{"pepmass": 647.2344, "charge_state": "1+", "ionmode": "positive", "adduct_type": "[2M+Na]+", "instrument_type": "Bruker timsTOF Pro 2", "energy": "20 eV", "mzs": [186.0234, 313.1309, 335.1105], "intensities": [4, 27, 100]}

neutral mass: 312.1222
formula: C16H16N4O3
